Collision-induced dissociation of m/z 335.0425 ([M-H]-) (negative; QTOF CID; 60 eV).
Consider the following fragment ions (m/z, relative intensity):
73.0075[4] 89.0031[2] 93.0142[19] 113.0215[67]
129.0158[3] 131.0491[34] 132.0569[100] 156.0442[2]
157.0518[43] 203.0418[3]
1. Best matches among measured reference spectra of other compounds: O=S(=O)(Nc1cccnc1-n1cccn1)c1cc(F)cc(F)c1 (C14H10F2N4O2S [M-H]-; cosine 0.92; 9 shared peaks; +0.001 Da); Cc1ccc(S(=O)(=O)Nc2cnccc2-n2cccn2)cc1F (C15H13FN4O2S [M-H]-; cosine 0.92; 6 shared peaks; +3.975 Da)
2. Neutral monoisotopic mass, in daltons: 336.0493
3. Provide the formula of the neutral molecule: C14H10F2N4O2S
4. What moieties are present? sulfonamide, benzene ring, pyridine, pyrazole, aryl fluoride
5. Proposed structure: O=S(=O)(Nc1cnccc1-n1cccn1)c1ccc(F)c(F)c1
